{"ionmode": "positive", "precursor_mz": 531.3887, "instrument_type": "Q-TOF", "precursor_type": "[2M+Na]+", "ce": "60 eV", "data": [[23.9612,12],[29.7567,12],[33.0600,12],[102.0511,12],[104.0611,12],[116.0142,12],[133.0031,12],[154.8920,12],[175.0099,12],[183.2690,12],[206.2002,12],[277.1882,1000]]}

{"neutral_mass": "254.1994", "formula": "C14H26N2O2", "smiles": "CC1CN(C(=O)NCC2(C)CCCC2)CC(C)O1"}
